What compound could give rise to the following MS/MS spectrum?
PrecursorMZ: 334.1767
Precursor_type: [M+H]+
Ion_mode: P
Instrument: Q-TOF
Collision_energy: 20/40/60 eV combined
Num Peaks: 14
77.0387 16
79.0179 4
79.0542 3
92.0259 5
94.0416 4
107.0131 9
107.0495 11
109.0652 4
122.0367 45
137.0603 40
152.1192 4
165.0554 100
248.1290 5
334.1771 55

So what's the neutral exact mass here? 333.1689
Major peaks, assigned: 248.1290 C14H18NO3+, 165.0554 C9H9O3+, 137.0603 C8H9O2+, 107.0495 C7H7O+, 77.0387 C6H5+
Give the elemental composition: C17H23N3O4
Canonical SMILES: COc1cc(OC)cc(C(=O)N2CCCC(N3CCNC3=O)C2)c1
